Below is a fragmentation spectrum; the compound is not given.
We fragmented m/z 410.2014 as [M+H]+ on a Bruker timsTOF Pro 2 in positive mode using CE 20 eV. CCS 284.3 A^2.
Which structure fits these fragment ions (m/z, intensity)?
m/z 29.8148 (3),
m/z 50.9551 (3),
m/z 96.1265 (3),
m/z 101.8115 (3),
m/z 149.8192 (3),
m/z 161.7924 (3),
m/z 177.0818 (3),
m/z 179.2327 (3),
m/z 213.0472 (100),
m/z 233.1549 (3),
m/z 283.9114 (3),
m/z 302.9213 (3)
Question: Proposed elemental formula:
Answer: C22H27N5OS
Question: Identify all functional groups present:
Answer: amide; tertiary amine; benzene ring; piperazine; pyrrolidine; imidazole; thiazole
Question: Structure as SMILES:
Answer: O=C(CN1CCN(Cc2c(-c3ccccc3)nc3sccn23)CC1)N1CCCC1
